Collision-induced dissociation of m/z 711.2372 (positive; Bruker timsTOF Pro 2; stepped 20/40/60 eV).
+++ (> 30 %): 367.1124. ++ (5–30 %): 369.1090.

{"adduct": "[2M+Na]+", "formula": "C15H24N2O3S2"}
